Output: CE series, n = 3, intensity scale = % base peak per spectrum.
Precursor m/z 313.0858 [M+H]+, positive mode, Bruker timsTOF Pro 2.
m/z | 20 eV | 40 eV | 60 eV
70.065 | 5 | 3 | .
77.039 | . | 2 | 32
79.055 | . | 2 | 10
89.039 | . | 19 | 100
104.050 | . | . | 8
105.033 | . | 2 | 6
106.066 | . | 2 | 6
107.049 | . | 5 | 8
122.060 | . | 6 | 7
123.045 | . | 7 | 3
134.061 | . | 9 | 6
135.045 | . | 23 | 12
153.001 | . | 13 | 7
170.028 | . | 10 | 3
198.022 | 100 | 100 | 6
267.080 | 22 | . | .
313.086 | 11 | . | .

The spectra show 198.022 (C8H8NO3S+) as the strongest signal at low energy, with 89.039 (C7H5+) taking its place at high energy.
1. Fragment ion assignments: 267.080 C12H15N2O3S+, 198.022 C8H8NO3S+, 153.001 C7H5O2S+, 89.039 C7H5+, 77.039 C6H5+
2. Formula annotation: C13H16N2O5S
3. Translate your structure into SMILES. Cc1cc(C(=O)N2CCCC2C(=O)O)ccc1S(N)(=O)=O
